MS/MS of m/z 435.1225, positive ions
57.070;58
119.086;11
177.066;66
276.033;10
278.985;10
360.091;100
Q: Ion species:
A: [M+H]+
Q: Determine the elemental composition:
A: C20H22N2O7S
Q: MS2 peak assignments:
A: 360.091 C18H18NO5S+; 276.033 C13H10NO4S+; 177.066 C9H9N2O2+; 119.086 C9H11+; 57.070 C4H9+
Q: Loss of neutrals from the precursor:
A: C2H5NO2 (glycine) to 360.091
Q: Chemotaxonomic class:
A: Benzoic acids and derivatives
Q: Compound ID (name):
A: Sivelestat
Q: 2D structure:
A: CC(C)(C)C(=O)Oc1ccc(S(=O)(=O)Nc2ccccc2C(=O)NCC(=O)O)cc1
Q: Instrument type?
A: Orbitrap ID-X
Q: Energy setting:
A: 15% (normalized)
